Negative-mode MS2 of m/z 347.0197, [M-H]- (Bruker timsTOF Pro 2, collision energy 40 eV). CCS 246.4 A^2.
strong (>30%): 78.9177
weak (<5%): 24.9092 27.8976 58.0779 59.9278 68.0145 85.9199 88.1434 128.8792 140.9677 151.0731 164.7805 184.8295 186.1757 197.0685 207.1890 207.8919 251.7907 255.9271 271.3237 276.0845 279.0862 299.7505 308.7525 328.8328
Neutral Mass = 348.0274
Formula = C16H14BrFN2O
Smiles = O=C(Nc1ccncc1F)C1(c2ccc(Br)cc2)CCC1
